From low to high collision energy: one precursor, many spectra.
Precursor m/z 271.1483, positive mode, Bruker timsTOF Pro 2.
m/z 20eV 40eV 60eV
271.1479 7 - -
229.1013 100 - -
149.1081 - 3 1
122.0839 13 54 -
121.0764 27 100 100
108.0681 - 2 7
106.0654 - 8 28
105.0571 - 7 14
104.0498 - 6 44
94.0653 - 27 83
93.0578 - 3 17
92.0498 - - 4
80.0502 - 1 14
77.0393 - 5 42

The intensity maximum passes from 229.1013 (C10H17N2O2S+) at low energy to 121.0764 (C7H9N2+) at high energy.
{"adduct": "[M+H]+", "fragments": "229.1013 C10H17N2O2S+, 122.0839 C7H10N2+, 121.0764 C7H9N2+, 106.0654 C7H8N+, 105.0571 C7H7N+, 104.0498 C7H6N+, 77.0393 C6H5+", "formula": "C13H22N2O2S", "smiles": "CCCS(=O)(=O)Nc1cccc(NC(C)C)c1C", "name": "N-{2-methyl-3-[(propan-2-yl)amino]phenyl}propane-1-sulfonamide"}
